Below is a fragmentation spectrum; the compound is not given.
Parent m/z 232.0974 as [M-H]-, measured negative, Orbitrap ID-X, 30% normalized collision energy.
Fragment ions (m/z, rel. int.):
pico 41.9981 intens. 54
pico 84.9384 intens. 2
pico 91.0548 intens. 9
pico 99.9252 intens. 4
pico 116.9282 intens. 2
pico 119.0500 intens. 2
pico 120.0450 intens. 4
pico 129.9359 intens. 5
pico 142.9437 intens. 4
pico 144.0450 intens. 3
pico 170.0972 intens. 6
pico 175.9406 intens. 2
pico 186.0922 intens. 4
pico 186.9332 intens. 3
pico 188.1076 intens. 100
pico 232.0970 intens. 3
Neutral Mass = 233.1052
Precursor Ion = C13H14NO3-
Neutral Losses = CO2 (carbon dioxide) to 188.1076
Formula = C13H15NO3
Rdbe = 7
Smiles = C1(=O)c2ccccc2CN1C(C(=O)O)C(C)C
Name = (2R)-3-methyl-2-(1-oxo-2,3-dihydro-1H-isoindol-2-yl)butanoic acid
